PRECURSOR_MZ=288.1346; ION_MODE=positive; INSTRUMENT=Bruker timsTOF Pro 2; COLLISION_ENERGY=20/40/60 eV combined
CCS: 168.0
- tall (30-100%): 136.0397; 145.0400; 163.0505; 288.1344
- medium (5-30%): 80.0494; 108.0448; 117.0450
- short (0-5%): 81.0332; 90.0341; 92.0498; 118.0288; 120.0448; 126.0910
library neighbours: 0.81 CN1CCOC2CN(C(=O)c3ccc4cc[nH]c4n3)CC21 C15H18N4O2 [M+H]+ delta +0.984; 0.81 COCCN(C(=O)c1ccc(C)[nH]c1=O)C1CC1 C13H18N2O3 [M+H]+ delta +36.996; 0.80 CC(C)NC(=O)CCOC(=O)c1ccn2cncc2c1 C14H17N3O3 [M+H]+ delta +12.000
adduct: [M+H]+
neutral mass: 287.1270
formula: C15H17N3O3
smiles: CCN1CC(COC(=O)c2ccn3cncc3c2)CC1=O
